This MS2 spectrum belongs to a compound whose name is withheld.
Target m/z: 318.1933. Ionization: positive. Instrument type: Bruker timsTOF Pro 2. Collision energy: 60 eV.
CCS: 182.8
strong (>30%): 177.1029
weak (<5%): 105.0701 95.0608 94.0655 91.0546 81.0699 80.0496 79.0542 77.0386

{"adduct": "[M+H]+", "precursor_ion": "C16H24N5O2+", "fragments": "177.1029 C10H13N2O+", "formula": "C16H23N5O2", "rdbe": "8", "smiles": "Cc1nc(C(C)(C)NC(=O)c2cc(C3CCCCC3)[nH]n2)no1", "name": "3-cyclohexyl-N-[2-(5-methyl-1,2,4-oxadiazol-3-yl)propan-2-yl]-1H-pyrazole-5-carboxamide"}
